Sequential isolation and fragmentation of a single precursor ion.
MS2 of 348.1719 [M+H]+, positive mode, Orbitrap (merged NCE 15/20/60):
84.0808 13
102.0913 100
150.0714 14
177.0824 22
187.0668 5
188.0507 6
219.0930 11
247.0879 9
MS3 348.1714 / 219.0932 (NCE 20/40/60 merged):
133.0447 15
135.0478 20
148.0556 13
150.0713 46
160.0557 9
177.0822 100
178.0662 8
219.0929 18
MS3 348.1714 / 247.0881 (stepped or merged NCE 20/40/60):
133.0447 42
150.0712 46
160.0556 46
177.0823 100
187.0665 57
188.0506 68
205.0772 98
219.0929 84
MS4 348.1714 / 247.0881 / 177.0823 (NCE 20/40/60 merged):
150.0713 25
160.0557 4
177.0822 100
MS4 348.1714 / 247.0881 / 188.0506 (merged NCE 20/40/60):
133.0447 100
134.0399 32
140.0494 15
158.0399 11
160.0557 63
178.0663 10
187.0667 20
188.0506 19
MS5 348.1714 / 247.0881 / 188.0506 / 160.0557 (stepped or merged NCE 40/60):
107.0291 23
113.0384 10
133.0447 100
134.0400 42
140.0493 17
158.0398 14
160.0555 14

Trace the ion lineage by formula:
C18H23FN3O3+, minus C6H11NO2 gives C12H12FN2O+
C18H23FN3O3+, minus C5H11NO gives C13H12FN2O2+, minus C3H2O2 gives C10H10FN2+
C18H23FN3O3+, minus C5H11NO gives C13H12FN2O2+, minus C2H5NO gives C11H7FNO+, minus CO gives C10H7FN+
Q: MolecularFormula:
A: C18H22FN3O3
Q: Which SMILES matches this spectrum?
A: CC(=O)NC(Cc1c[nH]c2cc(F)ccc12)C(=O)N1CCC(CO)C1
